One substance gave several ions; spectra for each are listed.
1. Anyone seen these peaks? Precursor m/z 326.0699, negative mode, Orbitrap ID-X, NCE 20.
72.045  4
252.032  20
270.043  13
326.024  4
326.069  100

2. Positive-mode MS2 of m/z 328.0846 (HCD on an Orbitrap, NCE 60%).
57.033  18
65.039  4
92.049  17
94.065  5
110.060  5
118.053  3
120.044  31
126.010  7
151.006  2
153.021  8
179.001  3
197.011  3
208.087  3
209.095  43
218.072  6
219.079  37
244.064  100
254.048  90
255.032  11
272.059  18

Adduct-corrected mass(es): 327.0772 from 326.0699 as [M-H]-, 327.0773 from 328.0846 as [M+H]+.
{"formula": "C17H14ClN3O2", "fragments": "from the [M-H]- precursor, 270.043 C14H9ClN3O-", "smiles": "C(=O)(CC)Nc1ccccc1-c1nc2cc(Cl)ccc2[nH]c1=O"}
